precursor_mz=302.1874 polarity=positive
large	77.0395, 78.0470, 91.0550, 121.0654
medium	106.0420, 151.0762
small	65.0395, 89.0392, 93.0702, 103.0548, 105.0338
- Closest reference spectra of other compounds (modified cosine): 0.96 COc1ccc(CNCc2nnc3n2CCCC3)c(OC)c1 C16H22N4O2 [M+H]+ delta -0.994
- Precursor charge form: [M+H]+
- Exact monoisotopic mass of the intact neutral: 301.1790
- Which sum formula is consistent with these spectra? C17H23N3O2
- Structure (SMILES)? COc1ccc(CN2CCCC2c2cnn(C)c2)c(OC)c1
- Instrument: Bruker timsTOF Pro 2
- Energy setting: 60 eV
- CCS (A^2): 169.5
